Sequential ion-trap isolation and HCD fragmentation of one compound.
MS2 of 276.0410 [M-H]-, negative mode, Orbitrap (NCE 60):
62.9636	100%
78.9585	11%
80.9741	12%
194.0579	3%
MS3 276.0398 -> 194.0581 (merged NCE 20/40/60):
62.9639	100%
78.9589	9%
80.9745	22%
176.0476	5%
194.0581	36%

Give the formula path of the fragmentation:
C6H16NO7P2- -(H3O3P)-> C6H13NO4P-
Give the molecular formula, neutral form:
C6H17NO7P2
Compound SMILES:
NCCCCCC(O)(P(=O)(O)O)P(=O)(O)O
Compound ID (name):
Neridronic acid
